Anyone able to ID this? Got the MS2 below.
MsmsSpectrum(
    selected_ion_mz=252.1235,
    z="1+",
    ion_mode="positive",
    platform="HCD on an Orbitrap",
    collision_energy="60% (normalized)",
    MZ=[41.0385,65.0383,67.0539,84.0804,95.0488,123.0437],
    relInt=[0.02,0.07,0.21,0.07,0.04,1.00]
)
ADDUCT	[M+H]+
NEUTRAL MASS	251.1158
PRECURSOR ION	C13H18NO4+
FORMULA	C13H17NO4
RDBE	6
GROUPS	carboxylic acid, amide, piperidine, furan
SMILES	C1CCN(C(=O)c2oc(C)cc2C)C(C(=O)O)C1
